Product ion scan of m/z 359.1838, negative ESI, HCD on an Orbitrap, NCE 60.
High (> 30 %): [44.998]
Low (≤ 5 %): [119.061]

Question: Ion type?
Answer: [M+HCOO]-
Question: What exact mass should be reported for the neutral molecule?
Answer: 314.1855
Question: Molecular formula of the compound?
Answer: C16H22N6O
Question: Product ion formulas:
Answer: 119.061 C7H7N2-
Question: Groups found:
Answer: amide, piperidine, pyrazole
Question: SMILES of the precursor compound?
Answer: O=C(C1CCc2cn[nH]c2C1)N1CCCC(Cn2ccnn2)C1
